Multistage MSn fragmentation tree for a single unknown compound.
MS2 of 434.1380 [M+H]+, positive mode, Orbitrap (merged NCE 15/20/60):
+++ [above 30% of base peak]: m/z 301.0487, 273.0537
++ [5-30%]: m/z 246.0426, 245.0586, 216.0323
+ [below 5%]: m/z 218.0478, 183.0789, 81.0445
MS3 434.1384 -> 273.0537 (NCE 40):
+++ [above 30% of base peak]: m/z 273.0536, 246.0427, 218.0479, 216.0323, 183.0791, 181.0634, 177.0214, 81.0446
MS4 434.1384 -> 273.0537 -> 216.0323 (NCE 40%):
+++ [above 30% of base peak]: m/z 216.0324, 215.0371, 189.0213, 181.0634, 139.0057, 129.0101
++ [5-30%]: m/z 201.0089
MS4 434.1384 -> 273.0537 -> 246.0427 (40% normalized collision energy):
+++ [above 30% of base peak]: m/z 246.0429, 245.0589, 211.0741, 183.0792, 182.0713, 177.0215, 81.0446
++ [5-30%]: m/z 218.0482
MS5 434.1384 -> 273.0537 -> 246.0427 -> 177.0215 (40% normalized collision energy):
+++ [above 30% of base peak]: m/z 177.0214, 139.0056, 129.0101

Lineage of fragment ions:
C23H21ClN5O2+ -(C10H11NO)-> C13H10ClN4O+ -(CHN)-> C12H9ClN3O+
FORMULA: C23H20ClN5O2
SMILES: Cc1nn(CC(=O)N2CCCc3ccccc32)c(=O)c2c1cnn2-c1cccc(Cl)c1
